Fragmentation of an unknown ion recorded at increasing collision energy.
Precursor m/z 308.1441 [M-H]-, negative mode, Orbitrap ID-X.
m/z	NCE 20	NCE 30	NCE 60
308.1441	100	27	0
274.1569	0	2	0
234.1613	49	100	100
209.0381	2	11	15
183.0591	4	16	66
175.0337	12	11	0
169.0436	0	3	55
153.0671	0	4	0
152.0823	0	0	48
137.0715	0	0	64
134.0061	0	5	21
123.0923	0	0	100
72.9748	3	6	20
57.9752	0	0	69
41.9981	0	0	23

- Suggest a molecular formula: C15H23N3O2S
- Canonical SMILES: CCc1c(C)[nH]c(SCC(=O)NC2CCCCC2)nc1=O
